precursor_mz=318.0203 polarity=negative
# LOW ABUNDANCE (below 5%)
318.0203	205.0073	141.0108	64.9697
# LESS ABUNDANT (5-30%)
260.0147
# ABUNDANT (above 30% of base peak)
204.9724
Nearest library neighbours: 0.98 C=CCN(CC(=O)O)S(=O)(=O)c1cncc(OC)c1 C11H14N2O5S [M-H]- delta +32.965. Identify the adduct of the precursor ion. [M-H]-. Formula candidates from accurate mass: C14H11ClN3O2P (-0.5 ppm), C12H14ClNO5S (-1.7 ppm), C8H10ClF4N5S (-1.8 ppm); 37 CHNOPSFCl formulas within 5 ppm. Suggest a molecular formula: C12H14ClNO5S. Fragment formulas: 260.0147 C10H11ClNO3S-, 204.9724 C7H6ClO3S-. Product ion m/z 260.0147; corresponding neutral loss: C2H2O2. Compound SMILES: C=CCN(CC(=O)O)S(=O)(=O)c1ccc(OC)c(Cl)c1. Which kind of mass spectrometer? Orbitrap ID-X. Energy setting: 20% (normalized).
